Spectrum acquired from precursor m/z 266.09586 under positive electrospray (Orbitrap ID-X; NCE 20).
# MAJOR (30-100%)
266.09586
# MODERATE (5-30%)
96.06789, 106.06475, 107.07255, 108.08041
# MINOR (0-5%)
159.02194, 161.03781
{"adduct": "[M+H]+", "neutral_mass": "265.0885", "precursor_ion": "C12H16N3O2S+", "fragments": "159.02194 C5H7N2O2S+; 108.08041 C7H10N+; 107.07255 C7H9N+; 106.06475 C7H8N+; 96.06789 C5H8N2+", "formula": "C12H15N3O2S", "groups": "aniline nitrogen, sulfonamide, benzene ring, pyrazole", "smiles": "Cc1n[nH]c(C)c1S(=O)(=O)N(C)c1ccccc1"}
